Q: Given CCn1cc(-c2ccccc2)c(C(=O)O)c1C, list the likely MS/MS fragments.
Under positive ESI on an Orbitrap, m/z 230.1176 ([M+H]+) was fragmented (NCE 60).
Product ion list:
less abundant (5-30%):
143.073	154.065	155.073	157.089	168.081	182.060	183.068	184.076
abundant (30-100%):
115.054	128.062	129.070	156.081
